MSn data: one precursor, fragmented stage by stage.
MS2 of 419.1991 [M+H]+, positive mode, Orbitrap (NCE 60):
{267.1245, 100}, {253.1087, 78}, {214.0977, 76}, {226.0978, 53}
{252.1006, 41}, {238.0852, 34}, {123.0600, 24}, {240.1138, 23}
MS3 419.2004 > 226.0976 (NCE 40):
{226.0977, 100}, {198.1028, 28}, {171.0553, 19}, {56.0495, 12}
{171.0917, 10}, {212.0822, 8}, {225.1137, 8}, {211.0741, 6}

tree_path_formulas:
C23H24FN6O+ -(C10H12FN3)-> C13H12N3O+
- Which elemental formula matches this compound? C23H23FN6O
- Elucidated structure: COc1nc(-c2cc(C)c(NC(C)c3ccc(F)cc3)nn2)ccc1-n1cnc(C)c1
